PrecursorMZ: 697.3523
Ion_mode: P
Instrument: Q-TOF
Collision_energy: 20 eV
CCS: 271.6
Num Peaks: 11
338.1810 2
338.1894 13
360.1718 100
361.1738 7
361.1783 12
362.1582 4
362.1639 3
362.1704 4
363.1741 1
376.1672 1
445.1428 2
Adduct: [2M+Na]+
Formula: C17H27N3O2S
